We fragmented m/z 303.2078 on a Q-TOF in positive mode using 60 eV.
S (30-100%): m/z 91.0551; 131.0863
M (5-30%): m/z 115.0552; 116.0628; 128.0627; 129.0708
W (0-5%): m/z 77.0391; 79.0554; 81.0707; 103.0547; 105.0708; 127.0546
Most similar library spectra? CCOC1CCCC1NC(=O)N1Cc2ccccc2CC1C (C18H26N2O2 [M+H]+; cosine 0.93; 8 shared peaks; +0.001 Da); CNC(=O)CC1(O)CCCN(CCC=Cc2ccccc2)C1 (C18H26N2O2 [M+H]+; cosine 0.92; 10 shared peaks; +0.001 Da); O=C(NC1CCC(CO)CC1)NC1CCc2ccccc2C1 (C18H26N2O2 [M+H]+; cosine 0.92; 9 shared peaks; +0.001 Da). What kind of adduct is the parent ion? [M+H]+. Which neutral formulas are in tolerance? C18H26N2O2 (+3.6 ppm), C13H26F4N2O (+7.9 ppm), C23H26 (-9.7 ppm); 13 CHNOPSFCl formulas within 10 ppm. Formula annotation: C18H26N2O2. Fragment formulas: 131.0863 C10H11+; 116.0628 C9H8+; 91.0551 C7H7+. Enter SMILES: CN(C(=O)NC1CCC(O)CC1)C1CCc2ccccc2C1.
